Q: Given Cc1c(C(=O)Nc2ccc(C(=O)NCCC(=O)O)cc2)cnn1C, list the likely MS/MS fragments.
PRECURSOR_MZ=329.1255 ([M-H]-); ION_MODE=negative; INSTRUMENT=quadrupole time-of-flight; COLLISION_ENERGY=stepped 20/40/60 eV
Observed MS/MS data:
92.0493 <2> C6H6N-
95.0607 <3> C5H7N2-
135.0560 <7> C7H7N2O-
161.0353 <3> C8H5N2O2-
214.0983 <7> C12H12N3O-
257.1044 <83> C13H13N4O2-
269.1042 <2> C14H13N4O2-
329.1256 <100> C16H17N4O4-
